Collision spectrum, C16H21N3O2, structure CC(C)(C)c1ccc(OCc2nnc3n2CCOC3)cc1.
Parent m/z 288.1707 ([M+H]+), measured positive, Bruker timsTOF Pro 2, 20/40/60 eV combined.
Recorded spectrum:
95.049:2 96.057:12 111.080:4 138.067:22 139.075:66 232.109:11 288.172:100
CCS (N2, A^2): 176.8
